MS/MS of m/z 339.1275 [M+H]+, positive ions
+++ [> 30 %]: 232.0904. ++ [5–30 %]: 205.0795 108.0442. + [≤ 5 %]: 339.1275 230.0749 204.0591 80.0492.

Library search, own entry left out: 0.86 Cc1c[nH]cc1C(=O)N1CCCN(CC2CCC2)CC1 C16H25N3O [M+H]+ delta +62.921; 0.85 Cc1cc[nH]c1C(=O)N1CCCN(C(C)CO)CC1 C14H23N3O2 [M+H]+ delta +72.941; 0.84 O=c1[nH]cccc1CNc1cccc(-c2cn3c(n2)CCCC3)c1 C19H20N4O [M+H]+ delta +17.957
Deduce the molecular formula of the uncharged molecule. C18H18N4OS
Determine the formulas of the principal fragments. 232.0904 C12H14N3S+, 230.0749 C12H12N3S+, 204.0591 C10H10N3S+, 108.0442 C6H6NO+
Annotated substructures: pyridine; thiophene; pyrimidine
Write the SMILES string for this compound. c1cnc2c(c1)CN(c1ncnc3sc4c(c13)CCCC4)CCO2
Instrument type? Orbitrap ID-X
CE: NCE 45%
